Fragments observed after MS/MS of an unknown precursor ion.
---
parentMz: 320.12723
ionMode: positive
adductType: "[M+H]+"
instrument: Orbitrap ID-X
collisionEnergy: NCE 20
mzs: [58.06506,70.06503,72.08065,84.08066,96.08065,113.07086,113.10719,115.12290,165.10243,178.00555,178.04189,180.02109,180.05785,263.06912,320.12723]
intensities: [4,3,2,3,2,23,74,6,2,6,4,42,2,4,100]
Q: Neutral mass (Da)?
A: 319.1200
Q: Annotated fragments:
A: 115.12290 C6H15N2+, 113.10719 C6H13N2+, 113.07086 C5H9N2O+
Q: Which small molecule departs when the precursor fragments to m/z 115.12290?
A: C9H4ClN3O
Q: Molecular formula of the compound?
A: C15H18ClN5O
Q: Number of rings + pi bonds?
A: 9
Q: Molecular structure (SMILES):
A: CN1CCCN(C(=O)c2cn(-c3cccc(Cl)c3)nn2)CC1
Q: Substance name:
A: 1-[1-(3-chlorophenyl)-1H-1,2,3-triazole-4-carbonyl]-4-methyl-1,4-diazepane
